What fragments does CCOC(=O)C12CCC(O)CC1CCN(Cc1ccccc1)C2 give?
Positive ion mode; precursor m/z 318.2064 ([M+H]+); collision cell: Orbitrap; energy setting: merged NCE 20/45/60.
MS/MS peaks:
- small: 272.164 [C17H22NO2+]
- medium: 226.159 [C16H20N+], 244.169 [C16H22NO+]
- large: 91.054 [C7H7+], 318.206 [C19H28NO3+]
